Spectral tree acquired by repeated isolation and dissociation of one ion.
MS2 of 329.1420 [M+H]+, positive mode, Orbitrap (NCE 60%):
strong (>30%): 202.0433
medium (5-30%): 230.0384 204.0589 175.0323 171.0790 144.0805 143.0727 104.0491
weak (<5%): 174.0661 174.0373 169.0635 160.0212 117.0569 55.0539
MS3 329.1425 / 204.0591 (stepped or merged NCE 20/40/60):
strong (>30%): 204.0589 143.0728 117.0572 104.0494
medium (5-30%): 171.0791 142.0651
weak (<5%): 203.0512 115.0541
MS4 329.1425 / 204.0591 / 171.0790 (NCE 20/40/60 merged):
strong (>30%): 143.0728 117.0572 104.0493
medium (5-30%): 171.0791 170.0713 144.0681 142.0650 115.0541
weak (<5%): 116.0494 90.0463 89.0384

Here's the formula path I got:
C17H21N4OS+, minus C7H11NO gives C10H10N3S+, minus HS gives C10H9N3+
{"formula": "C17H20N4OS", "smiles": "c1(-c2ccncc2)ccc(SCC(=O)NC2CCCCC2)nn1"}
